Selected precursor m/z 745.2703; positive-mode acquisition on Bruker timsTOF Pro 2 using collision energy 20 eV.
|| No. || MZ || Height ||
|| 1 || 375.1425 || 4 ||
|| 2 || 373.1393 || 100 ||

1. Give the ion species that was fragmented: [2M+H]+
2. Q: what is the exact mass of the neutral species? 372.1321
3. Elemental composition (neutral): C19H20N2O6
4. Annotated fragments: 373.1393 C19H21N2O6+
